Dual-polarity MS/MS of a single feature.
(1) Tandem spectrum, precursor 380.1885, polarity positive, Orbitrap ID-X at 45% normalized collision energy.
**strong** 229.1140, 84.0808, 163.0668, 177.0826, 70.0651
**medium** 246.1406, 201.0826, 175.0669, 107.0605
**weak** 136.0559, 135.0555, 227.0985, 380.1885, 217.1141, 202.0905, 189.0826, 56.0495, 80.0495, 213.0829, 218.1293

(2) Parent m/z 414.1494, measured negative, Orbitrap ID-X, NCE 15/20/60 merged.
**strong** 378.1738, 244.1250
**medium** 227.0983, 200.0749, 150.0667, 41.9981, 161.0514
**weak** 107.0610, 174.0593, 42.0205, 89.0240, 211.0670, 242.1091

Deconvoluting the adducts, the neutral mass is 379.1812 from 380.1885 as [M+H]+, 379.1800 from 414.1494 as [M+Cl]-.
{"formula": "C21H22FN5O", "fragments": "from the [M+H]+ precursor, 229.1140 C14H14FN2+; 177.0826 C10H10FN2+; 163.0668 C9H8FN2+; 84.0808 C5H10N+; 70.0651 C4H8N+", "smiles": "O=C(CCc1cncnc1)N1CCCCC1c1ncc(-c2cccc(F)c2)[nH]1"}
